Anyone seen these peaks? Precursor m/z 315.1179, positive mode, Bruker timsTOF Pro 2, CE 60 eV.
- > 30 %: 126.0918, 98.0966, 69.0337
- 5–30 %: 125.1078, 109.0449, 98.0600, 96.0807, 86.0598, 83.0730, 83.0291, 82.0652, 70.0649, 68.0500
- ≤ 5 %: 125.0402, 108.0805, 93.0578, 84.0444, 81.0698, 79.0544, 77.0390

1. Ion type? [M+H]+
2. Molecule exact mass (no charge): 314.1100
3. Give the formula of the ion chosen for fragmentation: C14H20FN2O3S+
4. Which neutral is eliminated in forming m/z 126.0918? C7H8FNO2S
5. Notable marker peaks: 109.0449 = fluorobenzyl, 70.0649 = pyrrolinium (proline/pyrrolidine immonium)
6. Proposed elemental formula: C14H19FN2O3S
7. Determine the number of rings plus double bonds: 6
8. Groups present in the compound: lactam; sulfonamide; benzene ring; aryl fluoride
9. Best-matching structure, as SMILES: Cc1ccc(S(=O)(=O)NC(C)CN2CCCC2=O)c(F)c1
